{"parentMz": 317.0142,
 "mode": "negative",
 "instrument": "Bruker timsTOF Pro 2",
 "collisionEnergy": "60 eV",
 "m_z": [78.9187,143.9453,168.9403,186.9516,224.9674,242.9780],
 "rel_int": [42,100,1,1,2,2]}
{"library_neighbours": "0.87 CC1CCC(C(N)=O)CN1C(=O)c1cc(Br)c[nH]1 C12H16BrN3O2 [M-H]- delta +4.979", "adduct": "[M-H]-", "neutral_mass": "318.0215", "formula": "C11H15BrN2O4", "precursor_ion": "C11H14BrN2O4-", "diagnostic_ions": "78.9187 = bromide", "smiles": "CCn1cc(Br)cc1C(=O)NCC(C)(O)C(=O)O"}
